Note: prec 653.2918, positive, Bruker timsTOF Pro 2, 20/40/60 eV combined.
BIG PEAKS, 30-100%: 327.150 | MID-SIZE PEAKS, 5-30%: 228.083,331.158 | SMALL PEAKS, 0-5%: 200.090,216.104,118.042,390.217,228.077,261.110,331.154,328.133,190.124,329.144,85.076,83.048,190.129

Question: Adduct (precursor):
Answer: [2M+H]+
Question: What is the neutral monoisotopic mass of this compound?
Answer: 326.1431
Question: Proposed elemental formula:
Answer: C19H19FN2O2
Question: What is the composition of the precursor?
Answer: C38H39F2N4O4+
Question: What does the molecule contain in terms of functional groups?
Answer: amide, benzene ring, aryl fluoride
Question: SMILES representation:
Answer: c1(NC(=O)c2ccc(CNC(=O)C3CC3C)cc2)ccc(F)cc1
Question: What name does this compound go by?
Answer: N-(4-fluorophenyl)-4-{[(2-methylcyclopropyl)formamido]methyl}benzamide
